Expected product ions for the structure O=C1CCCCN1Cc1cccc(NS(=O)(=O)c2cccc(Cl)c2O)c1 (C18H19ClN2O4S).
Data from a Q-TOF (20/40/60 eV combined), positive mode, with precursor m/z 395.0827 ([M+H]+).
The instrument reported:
strong (>30%): 106.0655 [C7H8N+] 205.1340 [C12H17N2O+] 395.0833 [C18H20ClN2O4S+]
medium (5-30%): 112.0762 [C6H10NO+] 196.0759 197.0839 204.1261 [C12H16N2O+]
weak (<5%): 77.0392 [C6H5+] 84.0815 [C5H10N+] 168.0815 [C12H10N+] 232.0528 296.0158 [C13H11ClNO3S+]
Collision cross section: 178.6
